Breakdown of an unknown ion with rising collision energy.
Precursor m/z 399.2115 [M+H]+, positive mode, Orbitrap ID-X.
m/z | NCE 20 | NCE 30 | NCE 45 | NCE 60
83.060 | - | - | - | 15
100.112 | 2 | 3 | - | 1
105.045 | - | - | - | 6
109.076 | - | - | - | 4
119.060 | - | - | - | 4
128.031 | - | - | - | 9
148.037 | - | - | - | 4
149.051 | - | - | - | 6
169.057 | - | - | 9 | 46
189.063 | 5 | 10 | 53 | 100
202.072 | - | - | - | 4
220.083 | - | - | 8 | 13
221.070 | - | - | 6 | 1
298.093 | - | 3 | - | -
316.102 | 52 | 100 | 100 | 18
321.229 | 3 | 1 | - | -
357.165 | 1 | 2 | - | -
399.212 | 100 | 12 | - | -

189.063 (C8H8F3N2+) becomes the base peak at high energy, while 399.212 (C18H26F3N6O+) holds that role at low energy.
{"formula": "C18H25F3N6O", "smiles": "FC(F)(F)C1CC(c2cnn(C)c2)Nc2cc(C(=O)N(CCC)CCC)nn21"}
